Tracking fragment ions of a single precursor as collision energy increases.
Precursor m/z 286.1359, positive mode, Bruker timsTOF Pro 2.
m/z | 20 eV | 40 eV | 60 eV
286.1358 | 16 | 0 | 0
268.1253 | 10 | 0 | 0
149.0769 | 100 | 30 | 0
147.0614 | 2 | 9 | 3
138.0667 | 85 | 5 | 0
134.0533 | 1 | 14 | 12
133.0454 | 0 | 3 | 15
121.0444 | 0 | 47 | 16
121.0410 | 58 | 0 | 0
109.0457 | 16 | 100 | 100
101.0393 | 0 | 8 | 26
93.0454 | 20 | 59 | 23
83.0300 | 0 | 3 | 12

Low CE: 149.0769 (C10H10F+) most intense. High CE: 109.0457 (C7H6F+) most intense.
adduct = [M+H]+
fragments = 268.1253 C16H15FN3+, 149.0769 C10H10F+, 138.0667 C6H8N3O+, 134.0533 C9H7F+, 133.0454 C9H6F+, 121.0444 C8H6F+, 121.0410 C6H5N2O+, 109.0457 C7H6F+
formula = C16H16FN3O
smiles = Cc1cnc(C(=O)NCC2(c3ccc(F)cc3)CC2)cn1
name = N-{[1-(4-fluorophenyl)cyclopropyl]methyl}-5-methylpyrazine-2-carboxamide
